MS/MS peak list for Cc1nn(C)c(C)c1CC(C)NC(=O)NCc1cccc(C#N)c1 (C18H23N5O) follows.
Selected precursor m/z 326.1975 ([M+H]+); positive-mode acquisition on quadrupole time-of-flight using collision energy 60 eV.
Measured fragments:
77.0394:4 79.0556:5 80.0504:13 81.0714:3 82.0661:29 89.0393:8 91.0549:4 94.0657:53 95.0611:6 95.0735:36 108.0817:8 109.0767:56 110.0973:7 111.0920:32 116.0502:22 121.0769:20 123.0926:100 135.0926:21 136.0997:25 151.1237:94
CCS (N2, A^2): 170.8
